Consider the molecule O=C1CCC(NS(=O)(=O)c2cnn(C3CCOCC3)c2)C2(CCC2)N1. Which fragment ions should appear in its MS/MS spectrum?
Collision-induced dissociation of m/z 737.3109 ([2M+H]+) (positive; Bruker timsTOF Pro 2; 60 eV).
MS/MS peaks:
strong (>30%): 369.1593 215.0490 138.0919
medium (5-30%): 137.1083
weak (<5%): 268.0738 136.0755 121.0647 110.0972 96.0812 95.0861 94.0656 82.0664
